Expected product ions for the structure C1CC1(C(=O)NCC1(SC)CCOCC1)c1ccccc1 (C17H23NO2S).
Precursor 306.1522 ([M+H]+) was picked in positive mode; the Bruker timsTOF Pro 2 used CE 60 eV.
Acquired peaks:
- > 30 %: 115.0550 / 117.0709 / 91.0549
- ≤ 5 %: 97.0653
